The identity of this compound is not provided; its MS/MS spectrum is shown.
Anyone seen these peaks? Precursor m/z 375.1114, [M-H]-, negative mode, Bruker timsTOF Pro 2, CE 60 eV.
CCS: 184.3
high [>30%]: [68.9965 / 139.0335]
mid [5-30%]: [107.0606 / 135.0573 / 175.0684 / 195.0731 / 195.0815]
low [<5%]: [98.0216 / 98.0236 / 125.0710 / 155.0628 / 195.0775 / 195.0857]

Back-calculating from [M-H]-, 375.1114 + 1.0073 yields a neutral mass of 376.1187 Da.
Mass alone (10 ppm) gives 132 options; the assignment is C15H19F3N4O2S, error +1.6 ppm, RDBE 7.
Observed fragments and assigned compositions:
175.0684 C7H9F2N2O-, loss of C8H9FN2OS
139.0335 C6H7N2S-, loss of C9H11F3N2O2
107.0606 C6H7N2-, loss of C9H11F3N2O2S
68.9965 CF3-, loss of C14H18N4O2S
Give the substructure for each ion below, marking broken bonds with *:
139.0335 *Sc1nc(C)cc(C)n1
107.0606 *c1nc(C)cc(C)n1
68.9965 *C(F)(F)F
The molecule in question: 1-{2-[(4,6-dimethylpyrimidin-2-yl)sulfanyl]acetyl}-N-(2,2,2-trifluoroethyl)pyrrolidine-2-carboxamide (C15H19F3N4O2S), SMILES c1(SCC(=O)N2CCCC2C(=O)NCC(F)(F)F)nc(C)cc(C)n1.
